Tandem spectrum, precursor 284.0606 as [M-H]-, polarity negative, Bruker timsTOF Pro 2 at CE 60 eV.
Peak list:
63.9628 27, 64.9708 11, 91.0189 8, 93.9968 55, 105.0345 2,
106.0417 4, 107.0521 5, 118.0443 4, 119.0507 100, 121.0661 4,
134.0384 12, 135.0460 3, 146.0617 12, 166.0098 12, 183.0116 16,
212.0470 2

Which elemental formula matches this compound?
C12H15NO5S
Inferred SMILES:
CC(C(=O)O)N(C)S(=O)(=O)c1ccc2c(c1)CCO2
